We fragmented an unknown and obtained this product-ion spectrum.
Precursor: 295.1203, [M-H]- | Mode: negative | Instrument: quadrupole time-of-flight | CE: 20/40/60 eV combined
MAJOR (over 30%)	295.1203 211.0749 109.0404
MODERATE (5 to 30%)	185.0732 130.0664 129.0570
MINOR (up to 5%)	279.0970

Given [M-H]-, one obtains M = 295.1203 + 1.0073 = 296.1276 Da.
Mass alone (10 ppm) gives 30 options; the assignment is C16H16N4O2, error +0.8 ppm, RDBE 11.
Which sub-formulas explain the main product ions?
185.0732 C11H9N2O-, loss of C5H6N2O
130.0664 C9H8N-, loss of C7H7N3O2
129.0570 C9H7N-, loss of C7H8N3O2
109.0404 C5H5N2O-, loss of C11H10N2O
Annotated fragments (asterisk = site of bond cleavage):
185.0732 *CNC(=O)c1cc2ccc(C)cc2[nH]1
130.0664 *c1cc2ccc(C)cc2[nH]1
129.0570 *c1cc2ccc(C)cc2[nH]1
109.0404 *c1nnc(C2CC2)o1
Spectrum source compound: Cc1ccc2cc(C(=O)NCc3nnc(C4CC4)o3)[nH]c2c1, C16H16N4O2.
